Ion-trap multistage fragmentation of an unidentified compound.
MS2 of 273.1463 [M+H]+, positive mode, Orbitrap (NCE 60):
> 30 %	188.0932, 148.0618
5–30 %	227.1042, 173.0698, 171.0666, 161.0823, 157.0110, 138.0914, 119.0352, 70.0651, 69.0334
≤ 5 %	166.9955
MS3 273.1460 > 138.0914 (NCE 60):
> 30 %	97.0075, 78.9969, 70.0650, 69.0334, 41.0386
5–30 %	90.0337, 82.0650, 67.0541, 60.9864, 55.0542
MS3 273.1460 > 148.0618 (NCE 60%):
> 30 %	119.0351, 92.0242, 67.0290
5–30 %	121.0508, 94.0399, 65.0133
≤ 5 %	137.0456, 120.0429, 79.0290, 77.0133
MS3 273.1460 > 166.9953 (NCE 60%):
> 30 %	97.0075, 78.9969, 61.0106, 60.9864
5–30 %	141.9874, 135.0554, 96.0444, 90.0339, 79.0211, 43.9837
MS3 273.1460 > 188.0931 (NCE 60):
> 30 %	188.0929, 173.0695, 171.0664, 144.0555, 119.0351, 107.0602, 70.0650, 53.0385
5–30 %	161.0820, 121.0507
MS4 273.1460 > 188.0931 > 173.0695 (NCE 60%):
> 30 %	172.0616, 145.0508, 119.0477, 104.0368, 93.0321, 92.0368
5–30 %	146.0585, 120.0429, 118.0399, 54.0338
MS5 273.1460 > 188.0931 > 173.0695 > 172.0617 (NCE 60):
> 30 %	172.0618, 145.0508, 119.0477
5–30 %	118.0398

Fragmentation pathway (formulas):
C13H17N6O+ -(C5H5N5)-> C8H12NO+
C13H17N6O+ -(C7H11NO)-> C6H6N5+
C13H17N6O+ -(C4H7NO)-> C9H10N5+ -(CH3)-> C8H7N5+ -(H)-> C8H6N5+
FORMULA	C13H16N6O
SMILES	O=C1CCCN1C1CCN(c2ncnc3nc[nH]c23)C1
